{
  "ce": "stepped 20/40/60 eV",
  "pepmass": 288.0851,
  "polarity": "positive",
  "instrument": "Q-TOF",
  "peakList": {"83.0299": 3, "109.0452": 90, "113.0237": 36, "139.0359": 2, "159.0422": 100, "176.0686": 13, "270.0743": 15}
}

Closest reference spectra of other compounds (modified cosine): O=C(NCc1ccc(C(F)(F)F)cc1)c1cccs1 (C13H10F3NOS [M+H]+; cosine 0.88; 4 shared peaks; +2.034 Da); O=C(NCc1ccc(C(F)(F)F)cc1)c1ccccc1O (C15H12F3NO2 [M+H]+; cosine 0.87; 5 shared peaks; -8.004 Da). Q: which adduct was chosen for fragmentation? [M+H]+. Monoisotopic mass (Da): 287.0769. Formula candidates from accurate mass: C13H12F3NO3 (+3.1 ppm), C7H13F3N5O2P (+6.7 ppm), C6H9F4N7O2 (+8.5 ppm); 40 CHNOPSFCl formulas within 10 ppm. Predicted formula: C13H12F3NO3. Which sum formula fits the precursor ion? C13H13F3NO3+. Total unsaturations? 7. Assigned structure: O=C(O)C1CC1C(=O)NC(c1ccccc1)C(F)(F)F. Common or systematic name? 2-[(2,2,2-trifluoro-1-phenylethyl)carbamoyl]cyclopropane-1-carboxylic acid.
